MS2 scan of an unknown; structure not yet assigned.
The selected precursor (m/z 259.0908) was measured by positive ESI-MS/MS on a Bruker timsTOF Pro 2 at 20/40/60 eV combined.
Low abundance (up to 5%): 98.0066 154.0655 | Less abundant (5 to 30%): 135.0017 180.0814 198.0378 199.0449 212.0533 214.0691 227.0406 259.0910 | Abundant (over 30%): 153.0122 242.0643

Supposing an [M+H]+ ion, M works out to 259.0908 - 1.0073 = 258.0835 Da.
Even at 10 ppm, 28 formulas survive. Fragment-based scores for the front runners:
C11H15FN2O2S -1.2 ppm, 31%
C6H16ClFN6S +2.1 ppm, 69%
C8H13F3N2O4 +3.0 ppm, 61%
C14H14N2OS +3.3 ppm, 100%
C6H18N4O3S2 +5.8 ppm, 67%
Discriminating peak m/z 214.0691: C14H14N2OS explains as C13H12NS+; C6H16ClFN6S has no candidate.
Consensus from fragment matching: C14H14N2OS (+3.3 ppm error, RDBE 9).
Going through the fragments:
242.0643 C14H12NOS+, loss of ammonia (H3N)
227.0406 C13H9NOS+, loss of CH6N
199.0449 C12H9NS+, loss of C2H6NO
198.0378 C12H8NS+, loss of C2H7NO
153.0122 C6H5N2OS+, loss of C8H10
Putative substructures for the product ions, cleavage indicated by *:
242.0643 *C(=O)c1cccnc1Sc1ccc(C)c(C)c1
153.0122 *Sc1ncccc1C(N)=O
Verdict: 2-[(3,4-dimethylphenyl)sulfanyl]pyridine-3-carboxamide, formula C14H14N2OS, SMILES Cc1ccc(Sc2ncccc2C(N)=O)cc1C.
